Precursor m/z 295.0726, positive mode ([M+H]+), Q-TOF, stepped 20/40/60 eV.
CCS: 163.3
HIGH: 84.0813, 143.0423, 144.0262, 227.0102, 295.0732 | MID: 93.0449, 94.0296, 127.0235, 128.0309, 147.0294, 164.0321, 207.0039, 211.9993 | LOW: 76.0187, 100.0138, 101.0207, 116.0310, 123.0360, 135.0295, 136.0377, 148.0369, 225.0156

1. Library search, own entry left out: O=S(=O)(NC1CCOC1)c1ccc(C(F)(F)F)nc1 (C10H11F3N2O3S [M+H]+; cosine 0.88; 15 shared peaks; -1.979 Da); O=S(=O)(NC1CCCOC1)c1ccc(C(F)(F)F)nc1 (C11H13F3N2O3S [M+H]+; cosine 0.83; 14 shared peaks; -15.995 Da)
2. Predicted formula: C11H13F3N2O2S
3. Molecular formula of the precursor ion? C11H14F3N2O2S+
4. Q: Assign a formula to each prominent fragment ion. 227.0102 C6H6F3N2O2S+; 211.9993 C6H5F3NO2S+; 207.0039 C6H5F2N2O2S+; 148.0369 C6H5F3N+; 128.0309 C6H4F2N+; 84.0813 C5H10N+
5. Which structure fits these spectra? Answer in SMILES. CC1CC(NS(=O)(=O)c2ccc(C(F)(F)F)nc2)C1
